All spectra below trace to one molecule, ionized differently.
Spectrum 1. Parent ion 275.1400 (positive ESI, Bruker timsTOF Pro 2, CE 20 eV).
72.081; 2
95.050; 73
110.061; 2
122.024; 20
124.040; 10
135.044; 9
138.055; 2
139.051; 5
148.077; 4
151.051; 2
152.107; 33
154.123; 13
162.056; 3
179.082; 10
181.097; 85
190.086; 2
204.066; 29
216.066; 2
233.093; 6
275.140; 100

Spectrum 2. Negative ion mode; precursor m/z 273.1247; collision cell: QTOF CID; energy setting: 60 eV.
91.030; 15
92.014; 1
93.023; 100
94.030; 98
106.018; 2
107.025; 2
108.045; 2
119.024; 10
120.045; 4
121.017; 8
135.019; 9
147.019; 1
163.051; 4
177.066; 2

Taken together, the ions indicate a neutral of 274.1327 from 275.1400 as [M+H]+, 274.1320 from 273.1247 as [M-H]-.
{"formula": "C15H18N2O3", "fragments": "from the [M+H]+ precursor, 181.097 C9H13N2O2+; 154.123 C9H16NO+; 152.107 C9H14NO+; 122.024 C6H4NO2+; 95.050 C6H7O+", "smiles": "Cc1ccc(CN(C(=O)c2ccc(O)nc2)C(C)C)o1"}
